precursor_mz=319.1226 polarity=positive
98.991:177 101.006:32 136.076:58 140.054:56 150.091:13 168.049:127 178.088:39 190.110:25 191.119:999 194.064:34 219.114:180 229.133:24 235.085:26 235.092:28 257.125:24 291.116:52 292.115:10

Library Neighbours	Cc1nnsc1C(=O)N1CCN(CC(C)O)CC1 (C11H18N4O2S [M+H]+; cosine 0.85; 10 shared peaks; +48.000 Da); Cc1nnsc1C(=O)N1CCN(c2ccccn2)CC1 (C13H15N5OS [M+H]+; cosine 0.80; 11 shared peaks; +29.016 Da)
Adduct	[M+H]+
Formula	C15H18N4O2S
Smiles	COc1cccc(N2CCN(C(=O)c3snnc3C)CC2)c1
Instrument	Bruker timsTOF Pro 2
Collision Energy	20 eV
Ccs	179.8
